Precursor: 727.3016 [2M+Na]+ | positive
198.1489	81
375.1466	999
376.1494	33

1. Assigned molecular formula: C18H25ClN2O3
2. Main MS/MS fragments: 198.1489 C11H20NO2+
3. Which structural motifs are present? lactam, alcohol, tertiary amine, benzene ring, aryl chloride
4. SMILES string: CN(CC1(O)CCOCC1)C1CCCN(c2ccccc2Cl)C1=O
5. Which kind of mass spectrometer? Bruker timsTOF Pro 2
6. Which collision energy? 60 eV
7. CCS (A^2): 247.3
